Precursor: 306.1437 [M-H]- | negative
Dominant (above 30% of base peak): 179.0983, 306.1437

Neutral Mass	307.1518
Candidate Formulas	C14H24F2NO2P (-1.0 ppm), C18H23ClFN (+2.2 ppm), C16H22FN3S (-2.8 ppm), C10H21F4N3O3 (-3.0 ppm), C10H22ClN7O2 (-4.5 ppm); 12 CHNOPSFCl formulas within 5 ppm
Formula	C16H22FN3S
Fragments	179.0983 C10H12FN2-
Smiles	Fc1ccc(N2CCN(C(=S)NC3CCCC3)CC2)cc1
Instrument	Orbitrap ID-X
Collision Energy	20% (normalized)
